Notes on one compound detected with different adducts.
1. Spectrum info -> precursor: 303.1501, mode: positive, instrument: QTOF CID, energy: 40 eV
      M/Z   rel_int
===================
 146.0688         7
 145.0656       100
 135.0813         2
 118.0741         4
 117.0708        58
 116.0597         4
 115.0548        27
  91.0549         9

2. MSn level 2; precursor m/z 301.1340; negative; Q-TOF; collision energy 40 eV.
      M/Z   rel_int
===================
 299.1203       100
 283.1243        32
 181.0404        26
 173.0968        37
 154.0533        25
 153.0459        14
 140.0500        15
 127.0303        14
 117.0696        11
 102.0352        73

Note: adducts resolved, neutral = 302.1428 from 303.1501 as [M+H]+; 302.1413 from 301.1340 as [M-H]-.
{"formula": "C20H18N2O", "fragments": "from the [M-H]- precursor, 283.1243 C20H15N2-, 154.0533 C10H6N2-, 153.0459 C10H5N2-, 140.0500 C10H6N-, 102.0352 C7H4N-", "smiles": "N#Cc1cccc(C2(NC(=O)c3ccc4c(c3)CCC4)CC2)c1"}
